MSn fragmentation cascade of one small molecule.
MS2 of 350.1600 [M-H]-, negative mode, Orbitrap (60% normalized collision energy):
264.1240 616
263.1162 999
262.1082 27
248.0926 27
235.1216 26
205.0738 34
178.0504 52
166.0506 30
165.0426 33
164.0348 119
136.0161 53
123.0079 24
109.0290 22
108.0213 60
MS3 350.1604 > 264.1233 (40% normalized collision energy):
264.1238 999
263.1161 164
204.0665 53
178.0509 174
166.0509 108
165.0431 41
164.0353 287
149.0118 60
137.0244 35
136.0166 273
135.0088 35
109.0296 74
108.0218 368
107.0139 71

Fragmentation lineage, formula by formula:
C18H24NO6- -(C4H6O2)-> C14H18NO4-
- Molecular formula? C18H25NO6
- Inferred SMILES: CCOc1cc(C(=O)N(C)CC2CCCCO2)ccc1OCC(=O)O
